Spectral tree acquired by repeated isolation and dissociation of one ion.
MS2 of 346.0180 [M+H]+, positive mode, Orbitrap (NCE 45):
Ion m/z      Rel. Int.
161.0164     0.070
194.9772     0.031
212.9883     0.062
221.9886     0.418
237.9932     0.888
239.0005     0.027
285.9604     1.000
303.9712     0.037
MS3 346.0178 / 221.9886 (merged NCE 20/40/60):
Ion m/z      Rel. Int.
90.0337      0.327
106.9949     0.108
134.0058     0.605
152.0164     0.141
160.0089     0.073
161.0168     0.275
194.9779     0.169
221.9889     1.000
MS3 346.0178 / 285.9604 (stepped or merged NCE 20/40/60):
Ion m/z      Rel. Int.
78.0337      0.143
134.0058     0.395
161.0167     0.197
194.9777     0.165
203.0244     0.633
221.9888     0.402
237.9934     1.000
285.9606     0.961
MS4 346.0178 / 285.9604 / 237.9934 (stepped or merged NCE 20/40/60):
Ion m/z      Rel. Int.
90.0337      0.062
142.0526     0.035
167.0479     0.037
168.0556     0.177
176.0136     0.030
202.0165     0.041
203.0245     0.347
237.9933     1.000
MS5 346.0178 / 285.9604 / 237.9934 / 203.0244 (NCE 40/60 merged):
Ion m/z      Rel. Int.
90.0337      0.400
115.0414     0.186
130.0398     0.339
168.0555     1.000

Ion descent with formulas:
C13H14Cl2N3O2S+, minus C4H9ClO2 gives C9H5ClN3S+
C13H14Cl2N3O2S+, minus C3H8O gives C10H6Cl2N3OS+, minus OS gives C10H6Cl2N3+, minus Cl gives C10H6ClN3+
FORMULA: C13H13Cl2N3O2S
SMILES: CC(C)S(=O)(=O)c1ccccc1Nc1nc(Cl)ncc1Cl
